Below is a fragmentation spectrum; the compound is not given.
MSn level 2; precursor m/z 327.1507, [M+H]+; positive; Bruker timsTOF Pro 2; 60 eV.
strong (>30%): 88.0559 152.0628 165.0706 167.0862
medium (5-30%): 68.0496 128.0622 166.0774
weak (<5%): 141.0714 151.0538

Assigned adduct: [M+H]+. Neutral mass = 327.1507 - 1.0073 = 326.1434 Da.
Taking C19H19FN2O2 from the 42 candidates at 10 ppm (+1.1 ppm error, RDBE 11).
Going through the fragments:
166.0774 C13H10+, loss of C6H10FN2O2
88.0559 C4H7FN+, loss of C15H13NO2
68.0496 C4H6N+, loss of C15H14FNO2
What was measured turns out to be NC(=O)C1CC(F)CN1C(=O)Cc1ccc(-c2ccccc2)cc1, i.e. C19H19FN2O2.
Stereochemical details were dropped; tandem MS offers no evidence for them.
